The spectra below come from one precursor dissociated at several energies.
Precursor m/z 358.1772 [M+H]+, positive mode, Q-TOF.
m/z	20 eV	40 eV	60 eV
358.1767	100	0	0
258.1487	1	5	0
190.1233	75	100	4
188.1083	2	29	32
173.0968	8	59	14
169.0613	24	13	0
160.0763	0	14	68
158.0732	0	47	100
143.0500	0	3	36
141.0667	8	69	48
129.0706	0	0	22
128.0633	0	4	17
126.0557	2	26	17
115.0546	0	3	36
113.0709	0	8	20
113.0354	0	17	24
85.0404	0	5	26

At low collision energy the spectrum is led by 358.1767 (C19H24N3O4+); at high energy, 158.0732 (C9H8N3+) takes over.
Determine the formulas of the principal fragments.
190.1233 C12H16NO+; 188.1083 C12H14NO+; 173.0968 C12H13O+; 169.0613 C7H9N2O3+; 160.0763 C10H10NO+; 158.0732 C9H8N3+; 143.0500 C10H7O+; 141.0667 C6H9N2O2+
Which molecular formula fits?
C19H23N3O4
Putative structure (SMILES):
COc1ccc2c(c1)C1(CC1)CN(C(=O)CCCN1C(=O)CNC1=O)C2
